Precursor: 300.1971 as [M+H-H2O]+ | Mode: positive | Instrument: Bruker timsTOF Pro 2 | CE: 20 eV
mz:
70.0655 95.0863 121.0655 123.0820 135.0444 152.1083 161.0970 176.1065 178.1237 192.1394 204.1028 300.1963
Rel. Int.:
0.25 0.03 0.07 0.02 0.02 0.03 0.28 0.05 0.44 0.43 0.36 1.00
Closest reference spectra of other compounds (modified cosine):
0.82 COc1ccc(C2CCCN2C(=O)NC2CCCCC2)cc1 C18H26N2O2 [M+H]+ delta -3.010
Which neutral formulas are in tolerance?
C17H24FN5 (-3.7 ppm), C19H27NO3 (+4.1 ppm), C9H25F2N7O3 (+5.3 ppm), C14H28ClN5O (+6.8 ppm), C16H29ClFN3 (-9.5 ppm); 13 CHNOPSFCl formulas within 10 ppm
Neutral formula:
C19H27NO3
Fragment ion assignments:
204.1028 C12H14NO2+; 192.1394 C12H18NO+; 178.1237 C11H16NO+
Telltale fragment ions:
70.0655 = pyrrolinium (proline/pyrrolidine immonium)
Count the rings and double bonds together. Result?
7
Record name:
2-(1-hydroxycyclohexyl)-1-[2-(2-methoxyphenyl)pyrrolidin-1-yl]ethan-1-one
Molecular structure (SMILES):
COc1ccccc1C1CCCN1C(=O)CC1(O)CCCCC1
